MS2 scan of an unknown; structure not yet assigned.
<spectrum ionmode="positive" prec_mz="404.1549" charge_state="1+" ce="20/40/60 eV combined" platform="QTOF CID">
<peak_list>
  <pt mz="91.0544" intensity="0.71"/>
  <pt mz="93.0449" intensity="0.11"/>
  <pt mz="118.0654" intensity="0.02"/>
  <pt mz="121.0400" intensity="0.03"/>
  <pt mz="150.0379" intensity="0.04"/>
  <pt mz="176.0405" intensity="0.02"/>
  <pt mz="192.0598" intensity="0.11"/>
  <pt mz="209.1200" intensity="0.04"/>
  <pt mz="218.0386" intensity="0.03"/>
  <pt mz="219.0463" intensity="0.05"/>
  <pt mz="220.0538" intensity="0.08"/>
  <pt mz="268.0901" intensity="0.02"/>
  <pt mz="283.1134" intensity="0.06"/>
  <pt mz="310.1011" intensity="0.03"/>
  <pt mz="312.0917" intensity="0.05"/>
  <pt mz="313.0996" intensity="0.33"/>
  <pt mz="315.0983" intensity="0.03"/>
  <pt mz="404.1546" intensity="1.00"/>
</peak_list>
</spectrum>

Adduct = [M+H]+
Neutral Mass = 403.1467
Fragments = 313.0996 C15H15N5OS+; 220.0538 C10H10N3OS+; 192.0598 C9H10N3S+; 93.0449 C5H5N2+; 91.0544 C7H7+
Formula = C22H21N5OS
Rdbe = 15
Groups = amide; benzene ring; thiazole
Smiles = Cc1cnc(C(=O)Nc2nc(-c3cc(C)n(Cc4ccccc4)c3C)cs2)cn1
